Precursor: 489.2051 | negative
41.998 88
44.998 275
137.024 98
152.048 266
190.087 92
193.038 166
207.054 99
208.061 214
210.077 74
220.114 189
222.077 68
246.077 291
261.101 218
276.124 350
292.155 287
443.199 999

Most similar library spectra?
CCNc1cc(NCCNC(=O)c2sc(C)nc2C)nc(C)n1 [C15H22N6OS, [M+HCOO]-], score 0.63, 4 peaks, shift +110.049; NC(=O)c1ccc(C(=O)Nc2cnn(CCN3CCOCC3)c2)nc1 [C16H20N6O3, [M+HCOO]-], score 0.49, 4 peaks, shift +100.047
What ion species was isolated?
[M+HCOO]-
Chemical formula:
C24H29FN2O5
Main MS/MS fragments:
443.199 C24H28FN2O5-, 292.155 C16H22NO4-, 276.124 C15H18NO4-, 261.101 C14H15NO4-, 220.114 C13H15FNO-, 208.061 C10H10NO4-, 193.038 C9H7NO4-, 152.048 C8H8O3-
Annotated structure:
COc1cc(C(=O)N2CCCC(C)(C(=O)NCc3ccc(F)cc3)C2)cc(OC)c1OC
Instrument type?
Orbitrap ID-X, MSn scans merged into one pseudo-MS2
Which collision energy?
NCE 15/20/40/60 merged
